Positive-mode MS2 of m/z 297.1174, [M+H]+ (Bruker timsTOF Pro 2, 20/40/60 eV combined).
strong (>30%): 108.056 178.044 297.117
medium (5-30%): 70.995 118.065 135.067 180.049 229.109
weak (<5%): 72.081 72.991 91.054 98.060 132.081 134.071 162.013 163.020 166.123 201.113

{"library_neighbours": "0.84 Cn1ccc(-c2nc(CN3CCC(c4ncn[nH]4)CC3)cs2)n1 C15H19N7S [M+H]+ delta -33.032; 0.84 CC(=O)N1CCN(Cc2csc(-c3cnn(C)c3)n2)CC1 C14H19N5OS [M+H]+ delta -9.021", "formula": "C16H16N4S", "fragments": "180.049 C7H8N4S+; 178.044 C8H8N3S+; 118.065 C8H8N+", "smiles": "Cn1cc(-c2nc(CN3CCc4ccccc43)cs2)cn1"}
